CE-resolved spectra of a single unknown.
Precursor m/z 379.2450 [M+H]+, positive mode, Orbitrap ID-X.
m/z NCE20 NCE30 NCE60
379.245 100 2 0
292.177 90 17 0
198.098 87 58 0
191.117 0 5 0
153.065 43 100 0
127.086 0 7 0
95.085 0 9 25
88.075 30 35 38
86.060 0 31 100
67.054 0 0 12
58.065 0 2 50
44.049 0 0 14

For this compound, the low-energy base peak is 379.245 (C18H31N6O3+) and the high-energy base peak is 86.060 (C4H8NO+).
- For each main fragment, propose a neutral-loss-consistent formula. 292.177 C14H22N5O2+; 198.098 C7H12N5O2+; 153.065 C7H9N2O2+; 95.085 C7H11+; 88.075 C4H10NO+; 86.060 C4H8NO+; 67.054 C5H7+; 58.065 C3H8N+
- Write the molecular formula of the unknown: C18H30N6O3
- Deduced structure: CN(C)C(=O)Cn1cc(C(=O)NCC2(N3CCOCC3)CCCCC2)nn1
